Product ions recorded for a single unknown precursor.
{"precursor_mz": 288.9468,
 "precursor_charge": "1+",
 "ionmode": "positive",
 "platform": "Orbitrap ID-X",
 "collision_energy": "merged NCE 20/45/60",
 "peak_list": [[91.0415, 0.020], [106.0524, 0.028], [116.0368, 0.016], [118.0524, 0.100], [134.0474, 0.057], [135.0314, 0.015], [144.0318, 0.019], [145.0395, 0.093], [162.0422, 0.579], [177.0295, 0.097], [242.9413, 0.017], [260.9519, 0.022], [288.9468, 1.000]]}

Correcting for [M+H]+, the parent compound comes out at 288.9468 - 1.0073 = 287.9395 Da.
The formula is C8H5IN2O2 (-0.2 ppm, RDBE 7).
Formulas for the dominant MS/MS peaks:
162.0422 C8H6N2O2+, loss of an iodine radical (I)
145.0395 C8H5N2O+, loss of HIO
134.0474 C7H6N2O+, loss of CIO
118.0524 C7H6N2+, loss of CIO2
Compound: O=C(O)c1cnc2c(I)c[nH]c2c1; Formula: C8H5IN2O2
